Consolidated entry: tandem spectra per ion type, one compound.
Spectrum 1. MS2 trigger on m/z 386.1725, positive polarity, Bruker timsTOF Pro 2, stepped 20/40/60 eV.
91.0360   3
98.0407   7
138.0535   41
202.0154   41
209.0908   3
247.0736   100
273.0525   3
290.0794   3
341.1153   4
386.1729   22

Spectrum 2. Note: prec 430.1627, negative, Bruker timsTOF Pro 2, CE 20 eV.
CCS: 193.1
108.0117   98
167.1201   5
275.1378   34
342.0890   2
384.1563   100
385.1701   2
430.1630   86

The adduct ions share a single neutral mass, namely 385.1652 from 386.1725 as [M+H]+; 385.1645 from 430.1627 as [M+HCOO]-.
Formula	C15H26F3N3O3S
Fragments	from the [M+H]+ precursor, 341.1153 C13H20F3N2O3S+, 273.0525 C8H12F3N2O3S+, 202.0154 C5H7F3NO2S+, 138.0535 C5H7F3N+
Smiles	CN(C)S(=O)(=O)C1CN(C(=O)NCC2CC(C)(C)C2)CC1C(F)(F)F
